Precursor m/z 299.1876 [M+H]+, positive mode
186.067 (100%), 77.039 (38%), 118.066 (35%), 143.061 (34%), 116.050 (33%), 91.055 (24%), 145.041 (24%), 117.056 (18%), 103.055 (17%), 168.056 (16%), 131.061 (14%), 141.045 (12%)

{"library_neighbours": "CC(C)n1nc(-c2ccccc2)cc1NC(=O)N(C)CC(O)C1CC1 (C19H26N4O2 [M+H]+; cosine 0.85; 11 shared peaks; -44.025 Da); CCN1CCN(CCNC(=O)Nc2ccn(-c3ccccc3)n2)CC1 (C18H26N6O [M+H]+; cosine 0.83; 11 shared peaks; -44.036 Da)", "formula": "C17H22N4O", "smiles": "CC(C)n1nc(-c2ccccc2)cc1NC(=O)N1CCCC1", "instrument": "Bruker timsTOF Pro 2", "collision_energy": "60 eV", "ccs": "177.7"}
